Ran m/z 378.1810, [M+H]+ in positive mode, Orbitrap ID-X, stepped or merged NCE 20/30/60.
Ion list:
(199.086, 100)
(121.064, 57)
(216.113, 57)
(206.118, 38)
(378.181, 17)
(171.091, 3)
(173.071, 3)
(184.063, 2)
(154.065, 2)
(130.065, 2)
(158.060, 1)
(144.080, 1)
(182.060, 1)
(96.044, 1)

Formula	C22H23N3O3
Smiles	COc1ccc(CCC(=O)NCCn2nc(-c3ccccc3)ccc2=O)cc1
